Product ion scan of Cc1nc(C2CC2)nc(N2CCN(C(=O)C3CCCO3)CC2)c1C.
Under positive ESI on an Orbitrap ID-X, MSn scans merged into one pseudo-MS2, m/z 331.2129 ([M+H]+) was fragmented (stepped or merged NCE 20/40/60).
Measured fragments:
strong (>30%): 190.1337 331.2127
medium (5-30%): 68.0493 71.0489 98.0598 164.1181 165.1022 168.1018 233.1761
weak (<5%): 53.0385 70.0649 80.0493 82.0650 106.0650 147.0915 161.0946
